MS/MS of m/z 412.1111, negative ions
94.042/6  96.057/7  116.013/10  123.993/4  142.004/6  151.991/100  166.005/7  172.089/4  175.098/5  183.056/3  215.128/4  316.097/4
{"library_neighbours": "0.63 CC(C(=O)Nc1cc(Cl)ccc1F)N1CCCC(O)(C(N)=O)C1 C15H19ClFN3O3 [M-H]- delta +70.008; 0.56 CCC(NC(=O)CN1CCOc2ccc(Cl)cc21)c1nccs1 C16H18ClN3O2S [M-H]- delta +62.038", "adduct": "[M+Cl]-", "neutral_mass": "377.1419", "candidate_formulas": "C26H19NO2 (+0.3 ppm), C18H21ClFN5O (-0.4 ppm), C10H23Cl2F2N9 (-1.2 ppm), C14H16F5N7 (+7.9 ppm), C12H28FN3O5S2 (-9.9 ppm); 99 CHNOPSFCl formulas within 10 ppm", "formula": "C18H21ClFN5O", "smiles": "O=C(CN1CCCC(c2nncn2C2CC2)C1)Nc1cc(Cl)ccc1F", "instrument": "Bruker timsTOF Pro 2", "collision_energy": "60 eV", "ccs": "196.1"}
